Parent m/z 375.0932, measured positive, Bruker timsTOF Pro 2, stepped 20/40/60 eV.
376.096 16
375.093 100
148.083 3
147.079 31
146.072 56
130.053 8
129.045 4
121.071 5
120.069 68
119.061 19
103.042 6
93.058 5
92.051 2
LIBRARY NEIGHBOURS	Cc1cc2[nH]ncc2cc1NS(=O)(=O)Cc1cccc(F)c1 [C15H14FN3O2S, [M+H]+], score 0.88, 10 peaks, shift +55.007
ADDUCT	[M+H]+
FORMULA	C17H15FN4O3S
FRAGMENTS	146.072 C8H8N3+, 130.053 C8H6N2+, 129.045 C8H5N2+
SMILES	Cc1cc2cn[nH]c2cc1NS(=O)(=O)c1cc2c(cc1F)NC(=O)CC2
